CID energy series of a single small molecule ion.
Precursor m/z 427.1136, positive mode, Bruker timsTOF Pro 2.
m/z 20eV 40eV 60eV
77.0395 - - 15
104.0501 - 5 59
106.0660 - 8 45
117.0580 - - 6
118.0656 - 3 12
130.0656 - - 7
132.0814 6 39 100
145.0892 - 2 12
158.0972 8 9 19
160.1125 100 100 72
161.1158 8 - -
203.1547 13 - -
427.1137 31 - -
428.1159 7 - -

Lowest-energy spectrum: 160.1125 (C11H14N+) on top. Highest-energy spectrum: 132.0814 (C9H10N+) on top.
In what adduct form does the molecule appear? [M+H]+. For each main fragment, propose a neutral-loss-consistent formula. 203.1547 C13H19N2+, 160.1125 C11H14N+, 158.0972 C11H12N+, 145.0892 C10H11N+, 132.0814 C9H10N+, 118.0656 C8H8N+, 106.0660 C7H8N+, 104.0501 C7H6N+. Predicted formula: C21H23BrN4O. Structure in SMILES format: C(c1nc(-c2cccc(Br)c2)no1)N(C)C1CCN(c2ccccc2)CC1.
